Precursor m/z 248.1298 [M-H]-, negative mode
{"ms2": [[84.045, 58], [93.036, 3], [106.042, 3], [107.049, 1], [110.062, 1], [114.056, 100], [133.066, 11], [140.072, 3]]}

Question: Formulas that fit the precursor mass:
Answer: C14H19NO3 (+2.3 ppm), C12H21F2NS (+3.2 ppm), C9H20ClN5O (+5.8 ppm), C8H20N5O2P (+6.5 ppm), C12H16FN5 (-7.6 ppm); 8 CHNOPSFCl formulas within 10 ppm
Question: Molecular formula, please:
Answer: C14H19NO3
Question: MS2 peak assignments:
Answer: 133.066 C9H9O-, 114.056 C5H8NO2-, 84.045 C4H6NO-
Question: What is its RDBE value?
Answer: 6
Question: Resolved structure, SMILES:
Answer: CC(Cc1ccc(O)cc1)NC(=O)C1CCOC1
Question: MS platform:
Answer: Bruker timsTOF Pro 2
Question: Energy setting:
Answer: 40 eV
